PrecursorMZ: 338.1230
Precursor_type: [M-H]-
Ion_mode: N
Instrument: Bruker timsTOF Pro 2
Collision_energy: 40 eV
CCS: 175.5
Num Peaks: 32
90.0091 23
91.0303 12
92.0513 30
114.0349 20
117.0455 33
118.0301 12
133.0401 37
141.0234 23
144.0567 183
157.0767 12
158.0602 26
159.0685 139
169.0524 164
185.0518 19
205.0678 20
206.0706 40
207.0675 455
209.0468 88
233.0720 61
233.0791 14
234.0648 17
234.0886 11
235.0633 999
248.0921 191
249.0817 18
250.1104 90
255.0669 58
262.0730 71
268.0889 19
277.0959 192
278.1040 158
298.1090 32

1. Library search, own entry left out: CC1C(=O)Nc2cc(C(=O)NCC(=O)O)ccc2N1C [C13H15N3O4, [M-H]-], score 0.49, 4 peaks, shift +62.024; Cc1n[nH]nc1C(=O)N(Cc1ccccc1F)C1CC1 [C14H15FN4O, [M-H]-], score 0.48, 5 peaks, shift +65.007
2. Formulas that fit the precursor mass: C14H27Cl2N3S (0.0 ppm), C13H21N7S2 (+0.9 ppm), C15H16F3N5O (-1.2 ppm), C11H22ClN5O5 (-2.0 ppm); 53 CHNOPSFCl formulas within 10 ppm
3. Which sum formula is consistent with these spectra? C15H16F3N5O
4. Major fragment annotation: 298.1090 C15H13FN5O-, 278.1040 C15H12N5O-, 255.0669 C13H8FN4O-, 235.0633 C13H7N4O-, 209.0468 C11H5N4O-, 207.0675 C12H7N4-, 169.0524 C9H5N4-, 144.0567 C8H6N3-
5. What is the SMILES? n1ccccc1-c1n[nH]cc1NC(=O)C1CN(C)CC1C(F)(F)F
